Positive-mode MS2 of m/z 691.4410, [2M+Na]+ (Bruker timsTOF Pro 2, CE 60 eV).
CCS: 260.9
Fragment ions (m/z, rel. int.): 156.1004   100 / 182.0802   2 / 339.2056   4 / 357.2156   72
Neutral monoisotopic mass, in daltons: 334.2256
Looking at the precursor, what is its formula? C38H60N4NaO6+
MS2 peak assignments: 357.2156 C19H30N2NaO3+, 156.1004 C6H15NNaO2+
Interpret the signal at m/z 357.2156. C19H30N2NaO3+
Write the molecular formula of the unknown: C19H30N2O3
In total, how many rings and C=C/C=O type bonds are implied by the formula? 6
What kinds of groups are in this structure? alcohol; urea; benzene ring
Putative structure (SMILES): CC(O)CN(C(=O)NC1CCc2ccc(C(C)C)cc21)C(C)CO
State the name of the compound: 3-(1-hydroxypropan-2-yl)-3-(2-hydroxypropyl)-1-[6-(propan-2-yl)-2,3-dihydro-1H-inden-1-yl]urea
